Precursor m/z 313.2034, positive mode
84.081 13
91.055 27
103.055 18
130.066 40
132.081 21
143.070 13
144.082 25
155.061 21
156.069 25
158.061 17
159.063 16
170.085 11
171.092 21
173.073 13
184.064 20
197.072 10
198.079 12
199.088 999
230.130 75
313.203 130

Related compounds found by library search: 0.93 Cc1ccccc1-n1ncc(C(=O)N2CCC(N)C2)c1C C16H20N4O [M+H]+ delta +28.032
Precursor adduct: [M+H]+
Candidate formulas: C15H25FN4O2 (-0.1 ppm), C18H24N4O (+3.6 ppm), C13H30FN2O3P (-5.4 ppm); 18 CHNOPSFCl formulas within 10 ppm
What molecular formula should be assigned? C18H24N4O
What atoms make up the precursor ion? C18H25N4O+
What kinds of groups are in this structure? amide, secondary amine, benzene ring, piperidine, pyrazole
SMILES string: Cc1ccccc1-n1ncc(C(=O)N(C)C2CCNCC2)c1C
What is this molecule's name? N,5-dimethyl-1-(2-methylphenyl)-N-(piperidin-4-yl)-1H-pyrazole-4-carboxamide
Instrument: Bruker timsTOF Pro 2
CE: 20/40/60 eV combined
